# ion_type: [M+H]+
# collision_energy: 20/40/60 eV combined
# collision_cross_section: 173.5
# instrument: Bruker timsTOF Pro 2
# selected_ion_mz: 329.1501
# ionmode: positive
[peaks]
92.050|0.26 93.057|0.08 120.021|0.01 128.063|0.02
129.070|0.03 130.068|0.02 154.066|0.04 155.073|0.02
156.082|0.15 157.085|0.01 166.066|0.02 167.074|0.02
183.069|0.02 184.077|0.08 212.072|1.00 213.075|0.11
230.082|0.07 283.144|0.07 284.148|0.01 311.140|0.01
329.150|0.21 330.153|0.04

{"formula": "C18H20N2O4", "groups": "carboxylic acid, amide, benzene ring, pyridine", "smiles": "CCCC(NC(=O)c1cccc(OCc2cccnc2)c1)C(=O)O"}
